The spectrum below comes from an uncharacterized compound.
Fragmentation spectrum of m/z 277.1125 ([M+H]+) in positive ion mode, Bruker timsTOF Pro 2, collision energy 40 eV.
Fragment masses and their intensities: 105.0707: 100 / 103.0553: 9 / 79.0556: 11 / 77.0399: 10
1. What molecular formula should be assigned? C13H16N4OS
2. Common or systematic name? 2-(3-methyl-5-{[(3-methylphenyl)methyl]sulfanyl}-4H-1,2,4-triazol-4-yl)acetamide
3. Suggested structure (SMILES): Cc1cccc(CSc2nnc(C)n2CC(N)=O)c1
